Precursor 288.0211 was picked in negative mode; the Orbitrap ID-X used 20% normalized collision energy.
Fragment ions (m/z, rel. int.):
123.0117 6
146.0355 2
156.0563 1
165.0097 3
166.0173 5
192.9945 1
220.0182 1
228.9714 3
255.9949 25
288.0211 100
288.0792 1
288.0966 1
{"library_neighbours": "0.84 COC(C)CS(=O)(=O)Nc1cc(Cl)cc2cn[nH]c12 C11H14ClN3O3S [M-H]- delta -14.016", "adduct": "[M-H]-", "candidate_formulas": "C9H14Cl2FNO4 (-0.1 ppm), C10H12ClN3O3S (-1.4 ppm), C9H9F5NO2P (-2.5 ppm), C11H7N5O3S (+4.9 ppm); 27 CHNOPSFCl formulas within 5 ppm", "formula": "C10H12ClN3O3S", "name": "N-(4-chloro-1H-indazol-5-yl)-2-methoxyethane-1-sulfonamide", "smiles": "COCCS(=O)(=O)Nc1ccc2[nH]ncc2c1Cl"}
